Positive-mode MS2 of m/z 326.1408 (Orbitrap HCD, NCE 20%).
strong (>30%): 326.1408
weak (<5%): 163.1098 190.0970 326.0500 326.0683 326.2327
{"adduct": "[M+H]+", "formula": "C17H16FN5O"}
